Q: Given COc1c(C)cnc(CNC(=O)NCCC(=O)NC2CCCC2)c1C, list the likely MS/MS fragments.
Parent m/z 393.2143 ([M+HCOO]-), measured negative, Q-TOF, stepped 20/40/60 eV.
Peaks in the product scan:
- 126.092; 0.27 <C7H12NO->
- 138.092; 0.54 <C8H12NO->
- 151.087; 0.06 <C8H11N2O->
- 155.119; 0.34 <C8H15N2O->
- 208.109; 0.41 <C10H14N3O2->
- 347.208; 1.00 <C18H27N4O3->
- 348.206; 0.04
- 393.215; 0.12
CCS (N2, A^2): 195.5
